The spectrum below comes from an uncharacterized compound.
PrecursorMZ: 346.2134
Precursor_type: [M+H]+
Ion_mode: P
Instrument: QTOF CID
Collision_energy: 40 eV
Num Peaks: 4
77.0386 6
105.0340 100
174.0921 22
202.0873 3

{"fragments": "174.0921 C11H12NO+; 105.0340 C7H5O+; 77.0386 C6H5+", "formula": "C19H27N3O3", "smiles": "CCN(CC)C(=O)CN(C)C(=O)C1CCCN1C(=O)c1ccccc1"}
